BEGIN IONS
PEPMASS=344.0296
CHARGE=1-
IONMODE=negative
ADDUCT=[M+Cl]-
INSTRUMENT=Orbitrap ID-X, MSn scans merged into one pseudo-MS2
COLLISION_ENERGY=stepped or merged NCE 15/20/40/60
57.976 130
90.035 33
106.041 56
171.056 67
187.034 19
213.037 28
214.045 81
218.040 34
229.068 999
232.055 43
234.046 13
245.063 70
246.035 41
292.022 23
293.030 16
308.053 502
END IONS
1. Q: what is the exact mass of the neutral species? 309.0606
2. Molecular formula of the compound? C13H15N3O2S2
3. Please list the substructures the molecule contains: sulfone; aniline nitrogen; thioether; benzene ring; pyrimidine
4. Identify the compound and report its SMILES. CSc1ncc(C)c(Nc2ccc(S(C)(=O)=O)cc2)n1
